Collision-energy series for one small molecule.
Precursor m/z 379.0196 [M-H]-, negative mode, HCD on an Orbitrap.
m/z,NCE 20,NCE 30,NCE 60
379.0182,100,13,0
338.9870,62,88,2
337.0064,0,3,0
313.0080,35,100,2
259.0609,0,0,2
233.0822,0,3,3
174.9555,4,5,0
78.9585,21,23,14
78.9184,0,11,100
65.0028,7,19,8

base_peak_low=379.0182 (C18H12BrN4O-); base_peak_high=78.9184 (Br-)
{"formula": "C18H13BrN4O", "smiles": "CC#CC(=O)Nc1ccc2ncnc(Nc3cccc(Br)c3)c2c1"}
